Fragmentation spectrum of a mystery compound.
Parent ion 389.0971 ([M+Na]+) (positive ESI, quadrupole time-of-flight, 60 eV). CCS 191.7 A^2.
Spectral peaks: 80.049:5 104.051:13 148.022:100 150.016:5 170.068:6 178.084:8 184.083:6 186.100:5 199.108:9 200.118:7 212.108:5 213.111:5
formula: C17H22N2O3S2
smiles: C1CCCC(C)C1NC(=O)CS(=O)(=O)Cc1nc2ccccc2s1
name: 2-[(1,3-benzothiazol-2-yl)methanesulfonyl]-N-(2-methylcyclohexyl)acetamide
